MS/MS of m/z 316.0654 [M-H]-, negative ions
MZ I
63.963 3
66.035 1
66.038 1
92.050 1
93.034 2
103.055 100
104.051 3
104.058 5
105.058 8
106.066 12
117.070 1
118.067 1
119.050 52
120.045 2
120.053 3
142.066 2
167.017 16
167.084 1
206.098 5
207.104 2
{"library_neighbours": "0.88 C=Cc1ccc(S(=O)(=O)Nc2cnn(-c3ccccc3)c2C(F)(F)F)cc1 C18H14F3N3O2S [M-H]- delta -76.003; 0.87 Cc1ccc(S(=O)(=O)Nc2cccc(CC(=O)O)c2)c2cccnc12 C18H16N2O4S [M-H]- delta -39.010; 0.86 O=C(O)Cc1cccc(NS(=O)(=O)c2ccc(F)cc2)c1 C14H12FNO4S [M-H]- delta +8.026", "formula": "C16H15NO4S", "precursor_ion": "C16H14NO4S-", "groups": "carboxylic acid; aniline nitrogen; sulfonamide; benzene ring", "smiles": "C=Cc1ccc(S(=O)(=O)Nc2cccc(CC(=O)O)c2)cc1", "instrument": "Bruker timsTOF Pro 2", "collision_energy": "60 eV", "ccs": "172.7"}
